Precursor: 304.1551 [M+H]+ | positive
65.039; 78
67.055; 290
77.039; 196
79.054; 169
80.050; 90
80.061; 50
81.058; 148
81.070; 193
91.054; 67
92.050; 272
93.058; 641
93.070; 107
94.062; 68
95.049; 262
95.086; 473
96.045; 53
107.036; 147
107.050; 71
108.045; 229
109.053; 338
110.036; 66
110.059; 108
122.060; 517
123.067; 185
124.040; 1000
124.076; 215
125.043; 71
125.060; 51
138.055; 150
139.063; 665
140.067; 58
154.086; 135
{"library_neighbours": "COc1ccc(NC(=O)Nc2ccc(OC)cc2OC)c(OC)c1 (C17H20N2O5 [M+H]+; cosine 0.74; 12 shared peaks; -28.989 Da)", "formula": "C17H21NO4", "fragments": "139.063 C7H9NO2+, 124.040 C6H6NO2+, 93.058 C6H7N+", "diagnostic_ions": "77.039 = phenyl", "smiles": "C1CCCC2(C1)CC(=O)N(c1ccc(OC)cc1OC)C2=O", "instrument": "Bruker timsTOF Pro 2", "collision_energy": "60 eV", "ccs": "170.0"}
